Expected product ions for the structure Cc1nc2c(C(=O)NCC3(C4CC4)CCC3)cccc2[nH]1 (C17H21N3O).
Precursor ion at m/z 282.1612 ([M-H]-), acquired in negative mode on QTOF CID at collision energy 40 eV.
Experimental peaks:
peak_mz = 130.053; intensity = 34 / peak_mz = 131.061; intensity = 100 / peak_mz = 156.056; intensity = 8 / peak_mz = 174.067; intensity = 19 / peak_mz = 236.119; intensity = 3 / peak_mz = 252.114; intensity = 4 / peak_mz = 254.130; intensity = 67 / peak_mz = 282.161; intensity = 15
Ion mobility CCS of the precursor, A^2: 171.3
